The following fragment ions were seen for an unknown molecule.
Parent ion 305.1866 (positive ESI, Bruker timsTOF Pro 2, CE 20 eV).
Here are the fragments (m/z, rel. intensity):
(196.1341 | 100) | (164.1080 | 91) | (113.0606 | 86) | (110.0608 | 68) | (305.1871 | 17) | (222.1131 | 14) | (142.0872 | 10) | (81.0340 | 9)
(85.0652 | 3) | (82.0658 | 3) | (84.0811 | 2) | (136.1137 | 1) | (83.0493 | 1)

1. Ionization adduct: [M+H]+
2. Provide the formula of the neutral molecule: C17H24N2O3
3. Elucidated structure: c1cc(OC2CCN(C(=O)C3(COC)CC3)CC2)c(C)cn1
4. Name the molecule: 4-({1-[1-(methoxymethyl)cyclopropanecarbonyl]piperidin-4-yl}oxy)-3-methylpyridine
